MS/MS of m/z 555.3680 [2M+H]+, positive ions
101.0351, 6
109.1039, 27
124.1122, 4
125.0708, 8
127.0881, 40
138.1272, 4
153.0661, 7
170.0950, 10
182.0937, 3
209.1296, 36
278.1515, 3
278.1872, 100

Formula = C15H23N3O2
Rdbe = 6
Smiles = O=C(NC1CC12CCCCC2)N1CC(=O)N(C2CC2)C1
Instrument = Bruker timsTOF Pro 2
Collision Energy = 40 eV
Ccs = 247.4
